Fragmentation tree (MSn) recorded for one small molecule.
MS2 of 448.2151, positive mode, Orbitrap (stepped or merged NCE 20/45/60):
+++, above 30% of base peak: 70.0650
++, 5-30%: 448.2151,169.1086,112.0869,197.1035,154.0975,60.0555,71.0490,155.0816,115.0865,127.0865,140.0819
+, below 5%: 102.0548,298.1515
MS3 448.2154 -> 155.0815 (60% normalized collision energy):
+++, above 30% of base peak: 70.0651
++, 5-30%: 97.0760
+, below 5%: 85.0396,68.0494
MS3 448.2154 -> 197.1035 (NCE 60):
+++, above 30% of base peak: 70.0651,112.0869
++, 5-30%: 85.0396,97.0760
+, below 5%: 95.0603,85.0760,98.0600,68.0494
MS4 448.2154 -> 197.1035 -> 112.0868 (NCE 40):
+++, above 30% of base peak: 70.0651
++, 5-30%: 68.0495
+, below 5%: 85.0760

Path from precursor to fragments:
C16H30N7O8+ -(C9H19N5O6)-> C7H11N2O2+
C16H30N7O8+ -(C8H17N3O6)-> C8H13N4O2+ -(C3H3NO2)-> C5H10N3+
How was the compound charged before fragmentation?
[M+H]+
What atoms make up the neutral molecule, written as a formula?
C16H29N7O8
What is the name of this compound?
Arg-gly-glu-ser
Please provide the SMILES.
NC(N)=NCCCC(N)C(=O)NCC(=O)NC(CCC(=O)O)C(=O)NC(CO)C(=O)O
